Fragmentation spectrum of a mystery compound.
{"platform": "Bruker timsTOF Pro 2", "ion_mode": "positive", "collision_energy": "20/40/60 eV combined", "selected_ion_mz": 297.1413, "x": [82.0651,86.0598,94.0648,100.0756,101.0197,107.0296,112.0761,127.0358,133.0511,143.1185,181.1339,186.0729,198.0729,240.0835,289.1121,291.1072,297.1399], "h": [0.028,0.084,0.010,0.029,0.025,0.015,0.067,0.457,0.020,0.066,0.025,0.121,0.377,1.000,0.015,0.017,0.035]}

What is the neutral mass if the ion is [M+H]+? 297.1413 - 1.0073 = 296.1340 Da.
10 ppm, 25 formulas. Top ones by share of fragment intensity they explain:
C15H18F2N2O2 +1.3 ppm, 98%
C10H16N8O3 -1.7 ppm, 98%
C11H25N2O3PS +5.7 ppm, 96%
C8H15F3N8O +6.5 ppm, 97%
NOTE: C15H18F2N2O2 and C10H16N8O3 tie on coverage -> reporting C15H18F2N2O2 (+1.3 ppm, RDBE 7)
What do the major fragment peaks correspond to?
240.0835 C12H12F2NO2+, loss of C3H7N
198.0729 C10H10F2NO+, loss of C5H9NO
186.0729 C9H10F2NO+, loss of C6H9NO
127.0358 C7H5F2+, loss of C8H14N2O2
86.0598 C4H8NO+, loss of C11H11F2NO
The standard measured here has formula C15H18F2N2O2 and structure N(C)(CCC(=O)NC1CC1)C(=O)Cc1cccc(F)c1F.
